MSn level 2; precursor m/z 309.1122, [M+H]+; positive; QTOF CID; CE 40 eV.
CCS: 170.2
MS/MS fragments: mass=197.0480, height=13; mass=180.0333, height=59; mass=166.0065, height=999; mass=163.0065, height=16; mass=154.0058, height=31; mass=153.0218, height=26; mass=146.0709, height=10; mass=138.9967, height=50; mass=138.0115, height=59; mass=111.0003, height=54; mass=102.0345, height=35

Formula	C14H17ClN4O2
Groups	amide; aniline nitrogen; benzene ring; aryl chloride
Smiles	CNC(=O)c1ccc(Cl)cc1NCc1noc(C(C)C)n1
Name	4-chloro-N-methyl-2-({[5-(propan-2-yl)-1,2,4-oxadiazol-3-yl]methyl}amino)benzamide
